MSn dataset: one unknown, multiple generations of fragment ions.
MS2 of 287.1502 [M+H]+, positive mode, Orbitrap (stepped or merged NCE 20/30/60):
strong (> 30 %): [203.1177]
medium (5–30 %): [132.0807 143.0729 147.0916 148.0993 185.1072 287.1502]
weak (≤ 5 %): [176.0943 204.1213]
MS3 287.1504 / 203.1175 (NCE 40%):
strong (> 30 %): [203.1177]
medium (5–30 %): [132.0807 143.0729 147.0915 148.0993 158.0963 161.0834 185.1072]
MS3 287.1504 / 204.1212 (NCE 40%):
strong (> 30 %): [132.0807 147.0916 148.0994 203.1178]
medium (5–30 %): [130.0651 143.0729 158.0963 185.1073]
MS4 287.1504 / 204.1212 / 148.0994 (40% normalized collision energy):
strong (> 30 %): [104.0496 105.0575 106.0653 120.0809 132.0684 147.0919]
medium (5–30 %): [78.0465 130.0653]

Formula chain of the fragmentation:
C15H19N4O2+, minus C3H4N2O gives C12H15N2O+
Formula	C15H18N4O2
Smiles	Cc1noc(C(C)Nc2ccc3c(c2)CCCC(=O)N3)n1
